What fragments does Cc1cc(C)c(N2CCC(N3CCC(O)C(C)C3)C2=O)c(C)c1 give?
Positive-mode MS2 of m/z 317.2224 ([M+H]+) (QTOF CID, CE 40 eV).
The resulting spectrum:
- strong, > 30 %: 82.065 [C5H8N+]	97.089 [C6H11N+]	148.112 [C10H14N+]	202.123 [C13H16NO+]	231.149 [C14H19N2O+]	299.212 [C19H27N2O+]
- medium, 5–30 %: 96.081 [C6H10N+]	119.086 [C9H11+]	124.113 [C8H14N+]	126.128 [C8H16N+]	136.113 [C9H14N+]	142.123 [C8H16NO+]	146.097 [C10H12N+]	154.123 [C9H16NO+]	160.076 [C10H10NO+]	161.083 [C10H11NO+]	162.128 [C11H16N+]	203.130 [C13H17NO+]	257.165 [C16H21N2O+]	271.180 [C17H23N2O+]
Collision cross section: 181.2
